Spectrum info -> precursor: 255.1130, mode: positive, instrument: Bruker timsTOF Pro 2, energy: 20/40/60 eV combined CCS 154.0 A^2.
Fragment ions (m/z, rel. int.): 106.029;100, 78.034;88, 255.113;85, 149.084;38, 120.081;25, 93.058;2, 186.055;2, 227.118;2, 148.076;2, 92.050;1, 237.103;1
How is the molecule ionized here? [M+H-CH3OH]+
Q: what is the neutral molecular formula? C16H18N2O3
Propose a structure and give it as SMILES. COCc1ccc(C2CCCN2C(=O)c2cccnc2)o1
